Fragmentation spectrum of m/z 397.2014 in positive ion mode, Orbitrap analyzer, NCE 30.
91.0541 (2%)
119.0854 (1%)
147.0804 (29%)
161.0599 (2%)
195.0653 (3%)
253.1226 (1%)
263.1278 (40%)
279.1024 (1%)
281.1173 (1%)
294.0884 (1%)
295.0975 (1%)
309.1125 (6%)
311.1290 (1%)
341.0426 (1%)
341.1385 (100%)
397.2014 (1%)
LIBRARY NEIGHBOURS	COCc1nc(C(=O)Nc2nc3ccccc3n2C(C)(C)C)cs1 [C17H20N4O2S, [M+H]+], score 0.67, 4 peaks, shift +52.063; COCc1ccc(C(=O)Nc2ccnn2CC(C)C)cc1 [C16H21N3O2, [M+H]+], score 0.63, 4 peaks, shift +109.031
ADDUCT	[M+H]+
CANDIDATE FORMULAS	C16H30ClFN4O4 (+0.4 ppm), C24H28O5 (+1.1 ppm), C15H22F2N10O (-1.2 ppm), C14H26F2N6O5 (+2.1 ppm); 40 CHNOPSFCl formulas within 5 ppm
FORMULA	C24H28O5
CLASS	Chalcones and dihydrochalcones
SMILES	COc1ccc(C=CC(=O)c2c(OC)cc(OC)c(CC=C(C)C)c2OC)cc1
